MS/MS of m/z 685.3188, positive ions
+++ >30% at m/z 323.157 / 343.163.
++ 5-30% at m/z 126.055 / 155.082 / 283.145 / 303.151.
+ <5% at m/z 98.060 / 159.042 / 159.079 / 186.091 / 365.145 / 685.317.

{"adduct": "[2M+H]+", "neutral_mass": "342.1555", "formula": "C17H21F3N2O2", "groups": "amide; lactam; benzene ring; trifluoromethyl", "smiles": "CC(C)(CNC(=O)C1CCNC(=O)C1)c1ccc(C(F)(F)F)cc1", "name": "N-{2-methyl-2-[4-(trifluoromethyl)phenyl]propyl}-2-oxopiperidine-4-carboxamide", "instrument": "Bruker timsTOF Pro 2", "collision_energy": "20/40/60 eV combined", "ccs": "244.6"}
